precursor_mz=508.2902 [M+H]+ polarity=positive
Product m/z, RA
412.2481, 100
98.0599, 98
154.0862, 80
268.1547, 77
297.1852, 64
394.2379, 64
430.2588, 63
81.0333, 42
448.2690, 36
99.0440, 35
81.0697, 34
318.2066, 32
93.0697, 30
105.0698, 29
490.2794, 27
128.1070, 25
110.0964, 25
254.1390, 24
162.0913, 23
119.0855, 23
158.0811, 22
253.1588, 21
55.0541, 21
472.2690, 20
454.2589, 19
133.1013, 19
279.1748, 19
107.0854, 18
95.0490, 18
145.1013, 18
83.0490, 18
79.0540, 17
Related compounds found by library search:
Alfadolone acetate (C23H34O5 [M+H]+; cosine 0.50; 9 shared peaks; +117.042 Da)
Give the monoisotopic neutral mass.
507.2832
Formulas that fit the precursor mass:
C22H46N5O2PS2 (-0.3 ppm), C27H41NO8 (-0.6 ppm), C25H47Cl2N3OS (+2.4 ppm), C23H37N7O6 (+4.7 ppm); 69 CHNOPSFCl formulas within 5 ppm
Formula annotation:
C27H41NO8
Give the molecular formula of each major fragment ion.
430.2588 C25H36NO5+, 412.2481 C25H34NO4+, 394.2379 C25H32NO3+, 297.1852 C20H25O2+, 268.1547 C14H22NO4+, 154.0862 C8H12NO2+, 98.0599 C5H8NO+, 81.0333 C5H5O+
Based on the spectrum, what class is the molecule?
Fatty Acyls
npclassifier:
Fatty acids > Fatty amides > N-acyl amines
SMILES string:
CC(=O)OC(C)C=CC(=O)NC1CC(C)C(CC=C(C)C=CC2OC(C)(O)CC3(CO3)C2O)OC1C
Anyone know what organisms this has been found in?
Burkholderia thailandensis
Instrument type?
Orbitrap ID-X
Energy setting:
stepped or merged NCE 15/20/60
